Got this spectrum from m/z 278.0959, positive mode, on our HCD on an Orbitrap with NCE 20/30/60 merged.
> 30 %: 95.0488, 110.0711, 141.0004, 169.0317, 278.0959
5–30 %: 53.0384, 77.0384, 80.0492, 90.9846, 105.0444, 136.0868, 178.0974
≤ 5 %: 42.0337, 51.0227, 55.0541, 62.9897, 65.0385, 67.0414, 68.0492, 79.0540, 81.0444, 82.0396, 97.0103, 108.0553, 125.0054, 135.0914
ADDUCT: [M+H]+
FORMULA: C13H15N3O2S
SMILES: O=S(=O)(CCn1cc(C2CC2)nn1)c1ccccc1
NAME: 1-[2-(benzenesulfonyl)ethyl]-4-cyclopropyl-1H-1,2,3-triazole
